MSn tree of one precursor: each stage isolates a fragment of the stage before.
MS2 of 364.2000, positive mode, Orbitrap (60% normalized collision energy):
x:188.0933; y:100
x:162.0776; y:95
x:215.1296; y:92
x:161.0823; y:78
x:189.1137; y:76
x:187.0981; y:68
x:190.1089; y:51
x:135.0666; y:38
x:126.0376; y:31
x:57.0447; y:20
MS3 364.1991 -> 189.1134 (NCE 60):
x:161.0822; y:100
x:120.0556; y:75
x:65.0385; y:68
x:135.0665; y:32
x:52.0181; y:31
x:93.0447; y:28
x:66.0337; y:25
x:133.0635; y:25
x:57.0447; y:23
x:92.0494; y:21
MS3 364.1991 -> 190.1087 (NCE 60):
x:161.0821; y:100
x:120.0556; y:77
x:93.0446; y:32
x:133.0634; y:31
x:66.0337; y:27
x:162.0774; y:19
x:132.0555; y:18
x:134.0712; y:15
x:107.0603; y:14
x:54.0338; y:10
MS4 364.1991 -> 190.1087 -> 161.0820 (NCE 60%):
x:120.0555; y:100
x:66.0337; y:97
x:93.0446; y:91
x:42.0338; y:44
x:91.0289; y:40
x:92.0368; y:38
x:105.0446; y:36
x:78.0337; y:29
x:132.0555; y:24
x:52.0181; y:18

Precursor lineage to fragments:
C18H22N9+ -(C8H9N5)-> C10H13N4+
C18H22N9+ -(C9H10N4)-> C9H12N5+ -(CH3N)-> C8H9N4+
{"adduct": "[M+H]+", "formula": "C18H21N9", "smiles": "Cc1cc2c(N3CCCN(c4ccc5nnc(C)n5n4)CC3)nccn2n1"}
